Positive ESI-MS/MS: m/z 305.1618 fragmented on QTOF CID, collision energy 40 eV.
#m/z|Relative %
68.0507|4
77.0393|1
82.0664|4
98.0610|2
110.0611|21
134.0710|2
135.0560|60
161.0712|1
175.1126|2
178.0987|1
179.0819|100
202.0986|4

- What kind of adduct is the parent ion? [M+H]+
- What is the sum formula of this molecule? C15H20N4O3
- Which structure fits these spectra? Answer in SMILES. CC1Cc2c(C(=O)NCc3c(C)noc3C)n[nH]c2C(C)O1
